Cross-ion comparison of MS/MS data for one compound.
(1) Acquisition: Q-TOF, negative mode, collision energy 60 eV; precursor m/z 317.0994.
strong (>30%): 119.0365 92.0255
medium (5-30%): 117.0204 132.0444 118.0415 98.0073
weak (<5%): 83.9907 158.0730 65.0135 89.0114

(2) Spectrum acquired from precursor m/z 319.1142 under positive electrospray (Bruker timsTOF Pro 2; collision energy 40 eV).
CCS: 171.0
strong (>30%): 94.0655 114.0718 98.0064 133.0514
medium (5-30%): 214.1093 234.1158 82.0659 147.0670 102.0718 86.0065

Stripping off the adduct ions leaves 318.1067 from 317.0994 as [M-H]-; 318.1069 from 319.1142 as [M+H]+.
1. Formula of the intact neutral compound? C14H15FN6S
2. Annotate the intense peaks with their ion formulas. from the [M+H]+ precursor, 214.1093 C11H12N5+; 133.0514 C6H5N4+; 114.0718 C6H9FN+; 98.0064 C4H4NS+; 94.0655 C6H8N+
3. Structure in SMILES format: N#Cc1cnc(NCC2CC(F)CN2Cc2nccs2)cn1
